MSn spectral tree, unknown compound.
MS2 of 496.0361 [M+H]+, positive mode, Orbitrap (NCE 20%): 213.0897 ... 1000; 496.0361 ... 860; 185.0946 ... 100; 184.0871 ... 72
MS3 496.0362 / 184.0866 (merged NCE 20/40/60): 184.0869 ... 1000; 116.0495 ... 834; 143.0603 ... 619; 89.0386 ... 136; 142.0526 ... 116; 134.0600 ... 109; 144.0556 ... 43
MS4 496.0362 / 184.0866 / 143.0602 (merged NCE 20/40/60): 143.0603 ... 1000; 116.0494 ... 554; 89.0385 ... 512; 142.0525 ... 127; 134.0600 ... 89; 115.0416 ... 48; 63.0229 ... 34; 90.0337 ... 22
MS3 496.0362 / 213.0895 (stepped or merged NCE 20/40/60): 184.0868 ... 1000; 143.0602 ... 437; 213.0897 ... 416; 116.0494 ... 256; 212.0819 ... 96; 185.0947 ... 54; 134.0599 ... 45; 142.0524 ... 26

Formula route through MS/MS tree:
C16H11F9N3O3S+, minus C5HF9O3S gives C11H10N3+, minus C2H3N gives C9H7N2+
C16H11F9N3O3S+, minus C4F9O2S gives C12H11N3O+
Question: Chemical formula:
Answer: C16H10F9N3O3S
Question: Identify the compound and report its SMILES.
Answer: Cc1nnc2n1-c1ccccc1C(OS(=O)(=O)C(F)(F)C(F)(F)C(F)(F)C(F)(F)F)=CC2
